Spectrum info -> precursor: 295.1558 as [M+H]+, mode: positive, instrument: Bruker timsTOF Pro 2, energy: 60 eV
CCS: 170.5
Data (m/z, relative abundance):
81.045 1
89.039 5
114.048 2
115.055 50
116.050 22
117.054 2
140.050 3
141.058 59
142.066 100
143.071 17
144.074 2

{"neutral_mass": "294.1481", "precursor_ion": "C17H19N4O+", "formula": "C17H18N4O", "rdbe": "11", "groups": "alcohol, secondary amine, benzene ring, pyridine, pyrazole", "smiles": "OC1CC(NCc2ccc3ncccc3c2)C1n1cccn1"}
